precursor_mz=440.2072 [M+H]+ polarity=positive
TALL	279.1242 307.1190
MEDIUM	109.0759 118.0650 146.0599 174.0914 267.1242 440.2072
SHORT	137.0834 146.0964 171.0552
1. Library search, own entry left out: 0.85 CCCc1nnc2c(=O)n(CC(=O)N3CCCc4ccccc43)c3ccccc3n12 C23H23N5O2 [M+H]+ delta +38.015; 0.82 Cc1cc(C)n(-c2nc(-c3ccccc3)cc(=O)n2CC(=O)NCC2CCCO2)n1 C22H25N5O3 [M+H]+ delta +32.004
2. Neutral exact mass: 439.2008
3. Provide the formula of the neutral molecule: C26H25N5O2
4. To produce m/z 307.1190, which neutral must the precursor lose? C9H11N
5. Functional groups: amide, benzene ring, pyrazole, pyrimidine
6. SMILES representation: c1(-c2ccccc2)cc(=O)n(CC(=O)N2CCCc3ccccc32)c(-n2nc(C)cc2C)n1
7. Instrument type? Orbitrap ID-X
8. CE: NCE 30
